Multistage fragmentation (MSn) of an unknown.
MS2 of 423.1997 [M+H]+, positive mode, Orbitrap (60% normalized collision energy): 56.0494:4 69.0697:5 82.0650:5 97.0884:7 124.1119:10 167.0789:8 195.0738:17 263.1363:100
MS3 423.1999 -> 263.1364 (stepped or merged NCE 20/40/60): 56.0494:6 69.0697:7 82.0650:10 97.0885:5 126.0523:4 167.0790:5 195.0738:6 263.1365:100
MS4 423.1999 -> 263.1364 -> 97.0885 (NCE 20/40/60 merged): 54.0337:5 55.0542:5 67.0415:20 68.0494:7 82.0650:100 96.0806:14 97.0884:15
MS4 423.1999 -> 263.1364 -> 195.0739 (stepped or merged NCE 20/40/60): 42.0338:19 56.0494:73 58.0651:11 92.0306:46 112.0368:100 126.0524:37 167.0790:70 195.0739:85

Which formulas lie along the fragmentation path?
C21H26F3N4O2+ -(C9H8N2O)-> C12H18F3N2O+ -(C6H7F3NO)-> C6H11N+
C21H26F3N4O2+ -(C9H8N2O)-> C12H18F3N2O+ -(C5H8)-> C7H10F3N2O+
- Formula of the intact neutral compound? C21H25F3N4O2
- What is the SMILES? c1(C)nc2ccccc2c(=O)n1CC1CCN(C2CCN(CC(F)(F)F)C2=O)CC1
